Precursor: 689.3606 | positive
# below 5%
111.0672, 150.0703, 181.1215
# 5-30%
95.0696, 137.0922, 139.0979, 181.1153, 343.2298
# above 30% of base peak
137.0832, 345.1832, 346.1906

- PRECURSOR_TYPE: [2M+H]+
- Computed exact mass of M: 344.1761
- Which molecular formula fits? C17H21FN6O
- 2D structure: c12nnc(C)n1CC(C(=O)N1CCN(c3ccccc3F)CC1)NC2
- Which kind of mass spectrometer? Bruker timsTOF Pro 2
- CE: 60 eV
- Collision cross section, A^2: 279.4
